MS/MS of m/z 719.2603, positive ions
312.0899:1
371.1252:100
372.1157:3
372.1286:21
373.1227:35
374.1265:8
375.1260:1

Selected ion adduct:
[2M+Na]+
So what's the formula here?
C17H21ClN4O2
Identify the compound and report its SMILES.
c1cn(-c2ccc(Cl)cc2)nc1CN1CCCC(O)(CC(N)=O)C1
Instrument:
Bruker timsTOF Pro 2
CE:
40 eV
Collision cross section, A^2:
245.0
